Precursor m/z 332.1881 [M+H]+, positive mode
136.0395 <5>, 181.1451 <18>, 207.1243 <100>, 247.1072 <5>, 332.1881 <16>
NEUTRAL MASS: 331.1808
FORMULA: C17H22FN5O
FRAGMENTS: 207.1243 C10H15N4O+; 181.1451 C9H17N4+; 136.0395 C5H4N4O+
SMILES: O=C(NCCc1nnc2n1CCCCC2)NCc1ccc(F)cc1
INSTRUMENT: Bruker timsTOF Pro 2
COLLISION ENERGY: 20 eV
CCS: 182.1
